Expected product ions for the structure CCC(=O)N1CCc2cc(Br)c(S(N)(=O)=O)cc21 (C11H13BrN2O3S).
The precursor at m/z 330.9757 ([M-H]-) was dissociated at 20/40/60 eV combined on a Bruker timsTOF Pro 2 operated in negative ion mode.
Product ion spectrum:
78.919 60 Br-
111.025 100
195.045 33
255.018 4
